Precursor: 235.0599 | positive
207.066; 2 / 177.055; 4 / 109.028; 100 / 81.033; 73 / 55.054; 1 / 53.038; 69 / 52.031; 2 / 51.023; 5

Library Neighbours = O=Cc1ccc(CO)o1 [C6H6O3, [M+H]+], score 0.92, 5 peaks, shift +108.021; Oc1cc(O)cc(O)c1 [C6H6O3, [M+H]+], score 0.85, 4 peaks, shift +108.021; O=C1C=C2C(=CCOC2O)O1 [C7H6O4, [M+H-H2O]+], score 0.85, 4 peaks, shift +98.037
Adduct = [M+H]+
Neutral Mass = 234.0528
Formula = C12H10O5
Smiles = O=Cc1ccc(COCc2ccc(C=O)o2)o1
Name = Cirsiumaldehyde
Instrument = Orbitrap ID-X, MSn scans merged into one pseudo-MS2
Collision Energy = stepped or merged NCE 15/20/40/60
